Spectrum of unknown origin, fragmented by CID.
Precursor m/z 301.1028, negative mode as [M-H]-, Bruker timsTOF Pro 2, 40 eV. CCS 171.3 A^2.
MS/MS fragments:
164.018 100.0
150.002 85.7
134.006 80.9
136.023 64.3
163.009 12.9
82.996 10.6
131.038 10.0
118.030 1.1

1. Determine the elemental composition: C16H18N2O2S
2. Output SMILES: O=C(Cn1ccc(=O)c2sccc21)NC(C1CC1)C1CC1
